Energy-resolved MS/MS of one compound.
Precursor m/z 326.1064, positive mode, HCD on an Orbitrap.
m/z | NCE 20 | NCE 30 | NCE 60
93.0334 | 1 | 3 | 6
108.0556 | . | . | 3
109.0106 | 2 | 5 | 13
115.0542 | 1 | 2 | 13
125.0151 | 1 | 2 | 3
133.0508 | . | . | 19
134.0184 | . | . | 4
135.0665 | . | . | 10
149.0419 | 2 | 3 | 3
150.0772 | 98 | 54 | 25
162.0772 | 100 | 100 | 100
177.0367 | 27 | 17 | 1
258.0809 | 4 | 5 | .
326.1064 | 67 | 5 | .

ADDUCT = [M+H]+
FORMULA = C16H15N5OS
SMILES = Cn1cnc2c(NCC(c3ccsc3)c3ccco3)ncnc21
